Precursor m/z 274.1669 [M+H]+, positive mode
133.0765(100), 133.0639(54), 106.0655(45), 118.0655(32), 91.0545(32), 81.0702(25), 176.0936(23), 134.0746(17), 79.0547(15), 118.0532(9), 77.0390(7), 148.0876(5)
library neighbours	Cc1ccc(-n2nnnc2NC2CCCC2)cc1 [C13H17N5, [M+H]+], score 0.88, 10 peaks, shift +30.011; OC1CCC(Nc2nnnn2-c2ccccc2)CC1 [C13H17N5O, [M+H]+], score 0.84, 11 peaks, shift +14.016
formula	C14H19N5O
precursor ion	C14H20N5O+
diagnostic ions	77.0390 = phenyl
smiles	c1cc(C)ccc1-n1nnnc1NC1CCC(O)CC1
instrument	Bruker timsTOF Pro 2
collision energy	40 eV
ccs	169.7
